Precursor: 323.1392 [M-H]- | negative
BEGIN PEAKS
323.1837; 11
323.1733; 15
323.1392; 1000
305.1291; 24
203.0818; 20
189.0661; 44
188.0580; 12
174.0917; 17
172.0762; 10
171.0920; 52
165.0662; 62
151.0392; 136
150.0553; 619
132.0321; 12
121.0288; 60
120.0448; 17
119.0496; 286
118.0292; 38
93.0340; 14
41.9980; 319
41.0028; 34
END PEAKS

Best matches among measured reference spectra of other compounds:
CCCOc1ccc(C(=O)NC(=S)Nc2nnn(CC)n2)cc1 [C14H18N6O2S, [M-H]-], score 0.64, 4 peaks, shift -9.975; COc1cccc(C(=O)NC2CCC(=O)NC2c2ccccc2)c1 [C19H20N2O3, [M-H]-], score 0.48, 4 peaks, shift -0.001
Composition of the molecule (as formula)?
C19H20N2O3
Identify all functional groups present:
amide; alcohol; methoxy; benzene ring
Canonical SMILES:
C1(CC)=NN(C(=O)c2ccc(OC)cc2)C(O)(c2ccccc2)C1
Instrument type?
Orbitrap ID-X
Which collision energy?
NCE 20/30/60 merged
